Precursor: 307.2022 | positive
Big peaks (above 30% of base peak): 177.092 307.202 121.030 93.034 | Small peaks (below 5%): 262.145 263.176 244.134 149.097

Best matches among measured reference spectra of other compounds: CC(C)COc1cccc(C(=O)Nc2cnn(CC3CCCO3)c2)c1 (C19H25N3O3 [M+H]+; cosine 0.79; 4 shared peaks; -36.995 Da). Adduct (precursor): [M+H]+. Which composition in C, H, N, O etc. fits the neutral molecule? C17H26N2O3. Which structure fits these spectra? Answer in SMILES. CC(C)COc1cccc(C(=O)N2CC(O)C(N(C)C)C2)c1. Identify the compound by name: (3S,4S)-4-(dimethylamino)-1-[3-(2-methylpropoxy)benzoyl]pyrrolidin-3-ol. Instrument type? Bruker timsTOF Pro 2. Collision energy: 20/40/60 eV combined. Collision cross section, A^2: 182.1.
